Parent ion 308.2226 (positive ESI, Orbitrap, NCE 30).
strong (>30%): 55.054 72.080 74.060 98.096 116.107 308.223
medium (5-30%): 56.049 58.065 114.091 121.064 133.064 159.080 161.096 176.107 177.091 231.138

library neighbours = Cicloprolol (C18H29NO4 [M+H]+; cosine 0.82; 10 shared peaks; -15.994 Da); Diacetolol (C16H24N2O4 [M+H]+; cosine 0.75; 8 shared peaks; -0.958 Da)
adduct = [M+H]+
neutral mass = 307.2147
candidate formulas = C11H29N7OS (-0.3 ppm), C15H30FNO4 (-1.8 ppm), C18H29NO3 (+1.9 ppm), C13H30ClN5O (+4.7 ppm); 5 CHNOPSFCl formulas within 5 ppm
formula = C18H29NO3
fragments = 116.107 C6H14NO+; 98.096 C6H12N+; 72.080 C4H10N+
groups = alcohol, secondary amine, benzene ring
smiles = CC(C)NCC(O)COc1ccc(CCOCC2CC2)cc1
name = Levobetaxolol
